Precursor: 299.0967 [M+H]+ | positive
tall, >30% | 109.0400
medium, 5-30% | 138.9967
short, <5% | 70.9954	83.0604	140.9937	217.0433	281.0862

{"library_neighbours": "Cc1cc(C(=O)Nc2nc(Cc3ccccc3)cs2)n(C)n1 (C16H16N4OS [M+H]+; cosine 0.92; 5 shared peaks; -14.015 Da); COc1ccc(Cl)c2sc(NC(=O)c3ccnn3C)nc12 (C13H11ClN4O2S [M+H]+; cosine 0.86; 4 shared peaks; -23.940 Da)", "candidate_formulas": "C11H17ClF2N2O3 (-0.5 ppm), C15H14N4OS (+2.0 ppm), C13H16FN2O3P (+3.9 ppm); 46 CHNOPSFCl formulas within 10 ppm", "formula": "C15H14N4OS", "fragments": "281.0862 C15H13N4S+, 138.9967 C5H3N2OS+, 109.0400 C5H5N2O+", "neutral_losses": "H2O (water) to 281.0862", "smiles": "Cn1nccc1C(=O)Nc1nc(Cc2ccccc2)cs1", "instrument": "Bruker timsTOF Pro 2", "collision_energy": "40 eV", "ccs": "169.8"}
